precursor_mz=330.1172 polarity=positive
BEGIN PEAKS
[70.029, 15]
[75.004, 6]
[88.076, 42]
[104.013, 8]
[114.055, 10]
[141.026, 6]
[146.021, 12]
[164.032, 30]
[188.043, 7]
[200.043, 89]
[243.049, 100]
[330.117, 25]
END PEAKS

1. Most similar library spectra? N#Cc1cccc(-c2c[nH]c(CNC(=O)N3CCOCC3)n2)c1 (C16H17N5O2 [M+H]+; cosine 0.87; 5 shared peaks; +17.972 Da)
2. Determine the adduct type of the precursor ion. [M+H]+
3. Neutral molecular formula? C13H14F3N5O2
4. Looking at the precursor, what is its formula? C13H15F3N5O2+
5. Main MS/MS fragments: 243.049 C9H6F3N4O+; 200.043 C8H5F3N3+; 114.055 C5H8NO2+; 88.076 C4H10NO+; 70.029 C3H4NO+
6. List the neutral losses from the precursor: C4H9NO (morpholine) to 243.049
7. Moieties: urea, pyridine, morpholine, trifluoromethyl
8. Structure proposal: n12ccc(C(F)(F)F)cc1nnc2CNC(=O)N1CCOCC1
9. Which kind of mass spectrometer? Orbitrap ID-X, MSn scans merged into one pseudo-MS2
10. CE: merged NCE 20/30/40/60
